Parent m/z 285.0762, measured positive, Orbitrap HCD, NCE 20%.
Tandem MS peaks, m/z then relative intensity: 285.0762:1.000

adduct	[M+H]+
formula	C16H12O5
